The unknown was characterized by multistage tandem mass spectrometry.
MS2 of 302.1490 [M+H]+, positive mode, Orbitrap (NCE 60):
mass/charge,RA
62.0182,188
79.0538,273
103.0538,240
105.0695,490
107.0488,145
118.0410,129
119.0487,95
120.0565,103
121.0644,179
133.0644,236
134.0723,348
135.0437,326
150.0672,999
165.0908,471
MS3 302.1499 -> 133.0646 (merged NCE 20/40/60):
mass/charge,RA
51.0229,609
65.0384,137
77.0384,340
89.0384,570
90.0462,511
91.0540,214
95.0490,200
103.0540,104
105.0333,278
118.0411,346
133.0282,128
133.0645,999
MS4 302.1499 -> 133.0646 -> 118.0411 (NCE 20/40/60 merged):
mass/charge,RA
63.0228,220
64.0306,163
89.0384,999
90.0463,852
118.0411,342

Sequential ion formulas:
C16H20N3O3+ -(C7H11N3O2)-> C9H9O+ -(CH3)-> C8H6O+
Formula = C16H19N3O3
Smiles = COc1ccc(CCNC(=O)c2cncc(C)n2)cc1OC
